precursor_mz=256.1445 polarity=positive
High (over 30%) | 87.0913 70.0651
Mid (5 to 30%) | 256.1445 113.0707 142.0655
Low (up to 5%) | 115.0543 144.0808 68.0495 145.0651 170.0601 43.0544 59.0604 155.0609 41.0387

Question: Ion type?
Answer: [M+H]+
Question: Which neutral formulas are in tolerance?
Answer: C15H17N3O (+0.2 ppm), C7H19ClFN7 (-0.9 ppm), C12H18FN3O2 (-4.2 ppm); 4 CHNOPSFCl formulas within 5 ppm
Question: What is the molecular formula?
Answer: C15H17N3O
Question: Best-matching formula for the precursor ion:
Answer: C15H18N3O+
Question: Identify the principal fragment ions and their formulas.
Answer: 144.0808 C10H10N+; 142.0655 C10H8N+; 113.0707 C5H9N2O+; 87.0913 C4H11N2+; 70.0651 C4H8N+
Question: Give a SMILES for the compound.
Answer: O=C(Nc1cccc2ccccc12)NC1CCNC1
Question: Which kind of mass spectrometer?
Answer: Orbitrap ID-X, MSn scans merged into one pseudo-MS2
Question: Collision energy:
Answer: merged NCE 20/30/40/60
